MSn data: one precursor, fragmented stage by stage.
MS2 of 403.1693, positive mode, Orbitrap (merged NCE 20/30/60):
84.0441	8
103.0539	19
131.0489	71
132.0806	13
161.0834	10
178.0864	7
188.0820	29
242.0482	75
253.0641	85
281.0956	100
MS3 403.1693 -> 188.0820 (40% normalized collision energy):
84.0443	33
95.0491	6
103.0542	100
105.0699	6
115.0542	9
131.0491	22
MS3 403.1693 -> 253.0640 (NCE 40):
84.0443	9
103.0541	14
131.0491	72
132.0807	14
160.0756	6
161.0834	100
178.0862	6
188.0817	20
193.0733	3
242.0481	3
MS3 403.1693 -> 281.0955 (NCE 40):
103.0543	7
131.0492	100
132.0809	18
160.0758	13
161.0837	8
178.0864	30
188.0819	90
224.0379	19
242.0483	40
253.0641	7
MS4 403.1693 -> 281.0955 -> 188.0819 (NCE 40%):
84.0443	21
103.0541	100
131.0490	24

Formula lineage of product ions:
C21H27N2O4S+ -(C10H14O)-> C11H13N2O3S+
C21H27N2O4S+ -(C8H10O)-> C13H17N2O3S+
ADDUCT: [M+H]+
FORMULA: C21H26N2O4S
SMILES: CCc1ccc(OCCCNS(=O)(=O)c2ccc(C3CNC(=O)C3)cc2)cc1
